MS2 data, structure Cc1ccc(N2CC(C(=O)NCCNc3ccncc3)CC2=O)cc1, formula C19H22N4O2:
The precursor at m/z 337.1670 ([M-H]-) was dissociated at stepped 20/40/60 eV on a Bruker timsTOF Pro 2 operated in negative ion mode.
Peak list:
218.0985;23
218.0925;43
98.0237;100
93.0464;11
Ion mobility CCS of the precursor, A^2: 196.8
